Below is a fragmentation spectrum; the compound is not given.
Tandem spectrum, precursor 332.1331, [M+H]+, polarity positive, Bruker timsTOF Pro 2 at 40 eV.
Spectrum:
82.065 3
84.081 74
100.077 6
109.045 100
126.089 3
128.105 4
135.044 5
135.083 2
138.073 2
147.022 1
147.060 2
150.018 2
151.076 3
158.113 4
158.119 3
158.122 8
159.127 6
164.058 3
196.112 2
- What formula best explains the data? C15H22FNO4S
- Compound: 4-[(3-fluorophenyl)methanesulfonyl]-6-(methoxymethyl)-2,2-dimethylmorpholine
- Structure, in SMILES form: COCC1CN(S(=O)(=O)Cc2cccc(F)c2)CC(C)(C)O1
